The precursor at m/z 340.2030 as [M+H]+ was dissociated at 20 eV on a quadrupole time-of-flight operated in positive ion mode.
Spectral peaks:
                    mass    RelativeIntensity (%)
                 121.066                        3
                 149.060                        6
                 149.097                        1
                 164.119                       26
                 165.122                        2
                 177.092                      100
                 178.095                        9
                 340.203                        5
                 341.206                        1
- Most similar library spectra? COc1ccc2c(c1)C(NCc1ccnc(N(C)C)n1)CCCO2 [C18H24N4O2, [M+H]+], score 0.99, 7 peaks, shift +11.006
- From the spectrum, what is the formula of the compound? C20H25N3O2
- SMILES: COc1ccc2c(c1)C(NC1CCN(c3ccccn3)C1)CCCO2
